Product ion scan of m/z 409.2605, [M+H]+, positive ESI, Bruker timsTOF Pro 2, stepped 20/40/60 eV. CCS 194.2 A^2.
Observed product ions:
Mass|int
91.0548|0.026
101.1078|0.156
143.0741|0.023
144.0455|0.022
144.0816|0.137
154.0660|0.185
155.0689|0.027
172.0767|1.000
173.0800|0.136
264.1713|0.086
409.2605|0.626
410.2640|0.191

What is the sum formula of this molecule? C24H32N4O2
What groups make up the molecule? amide, tertiary amine, benzene ring, indole, piperidine, piperazine
Proposed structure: CCn1c(C(=O)N2CCC3(CC2)CC3C(=O)N2CCN(C)CC2)cc2ccccc21
